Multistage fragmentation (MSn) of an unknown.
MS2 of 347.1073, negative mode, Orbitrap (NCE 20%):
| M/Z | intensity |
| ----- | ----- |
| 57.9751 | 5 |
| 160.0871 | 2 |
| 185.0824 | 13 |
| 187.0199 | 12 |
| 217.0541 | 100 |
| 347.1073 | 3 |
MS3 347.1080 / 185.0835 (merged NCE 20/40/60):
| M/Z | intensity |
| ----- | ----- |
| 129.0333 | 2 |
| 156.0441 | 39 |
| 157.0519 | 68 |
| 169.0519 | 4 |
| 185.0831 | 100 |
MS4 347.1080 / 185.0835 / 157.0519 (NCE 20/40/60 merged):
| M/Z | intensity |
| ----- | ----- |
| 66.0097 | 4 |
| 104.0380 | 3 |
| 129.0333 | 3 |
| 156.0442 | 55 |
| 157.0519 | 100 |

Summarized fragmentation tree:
C18H15N6S-, minus C8H6N2S gives C10H9N4-, minus C2H4 gives C8H5N4-
- How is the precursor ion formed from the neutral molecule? [M-H]-
- What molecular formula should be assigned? C18H16N6S
- Tentative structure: CCn1c2ccccc2n2c(SCc3nc4ccccc4[nH]3)nnc12
